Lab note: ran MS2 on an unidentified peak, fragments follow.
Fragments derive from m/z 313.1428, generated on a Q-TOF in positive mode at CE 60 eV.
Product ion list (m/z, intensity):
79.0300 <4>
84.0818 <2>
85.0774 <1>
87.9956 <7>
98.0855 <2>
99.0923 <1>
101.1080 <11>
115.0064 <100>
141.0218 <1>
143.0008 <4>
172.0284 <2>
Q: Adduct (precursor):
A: [M+H]+
Q: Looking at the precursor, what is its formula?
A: C14H22ClN4O2+
Q: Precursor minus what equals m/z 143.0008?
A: C9H18N2O
Q: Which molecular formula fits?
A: C14H21ClN4O2
Q: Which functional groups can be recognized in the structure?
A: amide, pyrazole, aryl chloride
Q: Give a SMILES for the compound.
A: O=C(C(C)C)N1CCCN(C(=O)Cn2cc(Cl)cn2)CC1
